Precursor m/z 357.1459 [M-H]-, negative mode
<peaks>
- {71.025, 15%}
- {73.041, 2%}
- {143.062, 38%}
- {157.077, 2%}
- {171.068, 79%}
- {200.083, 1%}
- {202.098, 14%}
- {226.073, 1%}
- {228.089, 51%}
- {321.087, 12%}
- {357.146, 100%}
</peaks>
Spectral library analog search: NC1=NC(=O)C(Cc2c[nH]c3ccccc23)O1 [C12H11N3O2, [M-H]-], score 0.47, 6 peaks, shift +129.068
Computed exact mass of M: 358.1542
Top-ranked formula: C20H18N6O
State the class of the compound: Tryptamines and derivatives
Structure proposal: NC(Cc1c[nH]c2ccccc12)C(=O)NN=Cc1ccc2nccnc2c1
Chemical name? Rhosin
Which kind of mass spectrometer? Orbitrap ID-X
Which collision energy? NCE 20
